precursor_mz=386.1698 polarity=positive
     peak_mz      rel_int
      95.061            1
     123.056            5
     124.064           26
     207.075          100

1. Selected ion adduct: [M+H]+
2. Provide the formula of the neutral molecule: C18H22F3N3O3
3. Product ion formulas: 207.075 C8H10F3N2O+, 124.064 C6H8N2O+, 123.056 C6H7N2O+
4. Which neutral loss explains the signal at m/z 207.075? C10H13NO2
5. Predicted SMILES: CCN(Cc1ccc2c(c1)OCO2)Cc1c(C)nn(C)c1OCC(F)(F)F
6. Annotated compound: [(1,3-dioxaindan-5-yl)methyl]({[1,3-dimethyl-5-(2,2,2-trifluoroethoxy)-1H-pyrazol-4-yl]methyl})ethylamine
7. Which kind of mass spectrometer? Bruker timsTOF Pro 2
8. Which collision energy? 40 eV
